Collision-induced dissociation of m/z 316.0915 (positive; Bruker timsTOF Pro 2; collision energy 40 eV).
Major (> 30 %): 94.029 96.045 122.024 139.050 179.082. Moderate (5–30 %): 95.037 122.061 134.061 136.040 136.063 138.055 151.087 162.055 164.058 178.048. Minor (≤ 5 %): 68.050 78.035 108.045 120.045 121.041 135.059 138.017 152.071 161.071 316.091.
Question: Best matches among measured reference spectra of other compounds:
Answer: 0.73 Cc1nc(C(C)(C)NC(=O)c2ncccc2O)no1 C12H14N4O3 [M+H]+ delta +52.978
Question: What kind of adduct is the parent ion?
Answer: [M+H]+
Question: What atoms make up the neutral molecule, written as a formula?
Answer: C13H12F3N3O3
Question: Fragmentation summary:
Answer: 179.082 C9H11N2O2+; 164.058 C8H8N2O2+; 139.050 C6H7N2O2+; 122.024 C6H4NO2+; 95.037 C5H5NO+
Question: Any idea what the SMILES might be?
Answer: CC(C)(NC(=O)c1cncc(O)c1)c1cc(C(F)(F)F)on1
